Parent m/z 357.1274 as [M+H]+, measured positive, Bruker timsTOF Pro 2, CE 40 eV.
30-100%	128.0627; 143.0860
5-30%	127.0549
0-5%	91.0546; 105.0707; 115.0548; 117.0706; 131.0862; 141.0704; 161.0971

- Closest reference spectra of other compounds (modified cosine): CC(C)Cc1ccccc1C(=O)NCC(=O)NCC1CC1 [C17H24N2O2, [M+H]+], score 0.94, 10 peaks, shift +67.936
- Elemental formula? C19H20N2O3S
- Which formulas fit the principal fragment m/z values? 117.0706 C9H9+; 115.0548 C9H7+
- Diagnostic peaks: 91.0546 = benzyl/tropylium
- how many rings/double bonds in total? 11
- Structure, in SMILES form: CC(C)Cc1ccccc1-c1nc(-c2ccc(S(C)(=O)=O)cc2)no1
